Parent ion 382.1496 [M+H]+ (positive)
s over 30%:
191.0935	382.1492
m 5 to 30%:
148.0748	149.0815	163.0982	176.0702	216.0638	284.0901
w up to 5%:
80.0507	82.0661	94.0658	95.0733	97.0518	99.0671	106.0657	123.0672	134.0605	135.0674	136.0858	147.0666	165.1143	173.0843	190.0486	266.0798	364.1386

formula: C17H18F3N5O2
name: 4,5,7-trimethyl-N-[4-(2,2,2-trifluoroethoxy)phenyl]-4H,7H-[1,2,4]triazolo[1,5-a]pyrimidine-6-carboxamide
smiles: C(Oc1ccc(NC(=O)C2=C(C)N(C)c3ncnn3C2C)cc1)C(F)(F)F
instrument: Bruker timsTOF Pro 2
collision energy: stepped 20/40/60 eV
ccs: 192.6
